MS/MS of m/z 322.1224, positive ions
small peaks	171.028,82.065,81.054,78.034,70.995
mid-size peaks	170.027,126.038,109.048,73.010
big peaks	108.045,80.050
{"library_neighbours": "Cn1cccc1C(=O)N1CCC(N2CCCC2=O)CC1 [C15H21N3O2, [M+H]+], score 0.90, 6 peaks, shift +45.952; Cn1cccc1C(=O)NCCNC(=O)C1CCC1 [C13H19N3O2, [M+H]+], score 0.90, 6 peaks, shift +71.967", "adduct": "[M+H]+", "candidate_formulas": "C15H19N3O3S (+1.3 ppm), C16H20NO4P (+6.6 ppm), C15H22ClF2NS (+6.8 ppm), C7H18ClF2N7O3 (+7.3 ppm); 50 CHNOPSFCl formulas within 10 ppm", "formula": "C15H19N3O3S", "fragments": "170.027 C7H8NO2S+, 126.038 C6H8NS+, 108.045 C6H6NO+, 80.050 C5H6N+", "smiles": "CCOC(=O)c1sc(C(C)NC(=O)c2cccn2C)nc1C", "instrument": "Bruker timsTOF Pro 2", "collision_energy": "60 eV", "ccs": "176.8"}
